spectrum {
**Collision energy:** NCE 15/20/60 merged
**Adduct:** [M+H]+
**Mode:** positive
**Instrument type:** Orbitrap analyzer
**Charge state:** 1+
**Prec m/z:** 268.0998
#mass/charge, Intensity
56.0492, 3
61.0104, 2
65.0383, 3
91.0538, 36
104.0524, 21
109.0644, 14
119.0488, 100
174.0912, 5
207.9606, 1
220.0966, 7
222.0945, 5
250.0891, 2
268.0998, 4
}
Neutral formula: C13H17NO3S
Fragment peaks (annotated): 222.0945 C12H16NOS+, 220.0966 C12H14NO3+, 119.0488 C8H7O+, 104.0524 C4H10NS+, 91.0538 C7H7+
Functional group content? carboxylic acid; amide; thioether; benzene ring
Proposed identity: methyl-N-(4-methylbenzoyl)homocysteine
What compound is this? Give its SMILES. CSCCC(NC(=O)c1ccc(C)cc1)C(=O)O
